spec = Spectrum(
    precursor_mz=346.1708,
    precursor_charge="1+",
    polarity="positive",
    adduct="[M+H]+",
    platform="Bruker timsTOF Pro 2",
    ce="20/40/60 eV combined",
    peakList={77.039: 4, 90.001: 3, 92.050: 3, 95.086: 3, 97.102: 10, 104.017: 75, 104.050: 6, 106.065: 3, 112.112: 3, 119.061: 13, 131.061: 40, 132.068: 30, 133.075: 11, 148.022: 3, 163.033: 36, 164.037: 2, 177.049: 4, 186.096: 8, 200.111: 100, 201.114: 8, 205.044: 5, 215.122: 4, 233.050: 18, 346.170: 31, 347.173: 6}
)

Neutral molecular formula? C17H23N5OS. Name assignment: N-(4-methylcyclohexyl)-2-{[(1-phenyl-1H-1,2,3,4-tetrazol-5-yl)methyl]sulfanyl}acetamide. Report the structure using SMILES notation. CC1CCC(NC(=O)CSCc2nnnn2-c2ccccc2)CC1.
